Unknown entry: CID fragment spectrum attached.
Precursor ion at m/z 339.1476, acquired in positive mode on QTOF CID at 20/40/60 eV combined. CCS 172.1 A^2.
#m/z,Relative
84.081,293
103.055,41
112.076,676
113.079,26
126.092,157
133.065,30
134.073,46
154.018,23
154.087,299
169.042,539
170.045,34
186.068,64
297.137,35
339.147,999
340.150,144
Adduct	[M+H]+
Neutral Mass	338.1397
Precursor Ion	C17H24ClN2O3+
Fragments	297.137 C15H22ClN2O2+, 186.068 C9H13ClNO+, 169.042 C9H10ClO+, 154.087 C8H12NO2+, 126.092 C7H12NO+, 112.076 C6H10NO+, 103.055 C8H7+, 84.081 C5H10N+
Neutral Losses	C2H2O (ketene) to 297.137
Diagnostic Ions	84.081 = tetrahydropyridinium (piperidine type)
Formula	C17H23ClN2O3
Rdbe	7
Groups	amide, methoxy, benzene ring, piperidine, aryl chloride
Smiles	COc1ccc(CCNC(=O)C2CCCN(C(C)=O)C2)c(Cl)c1
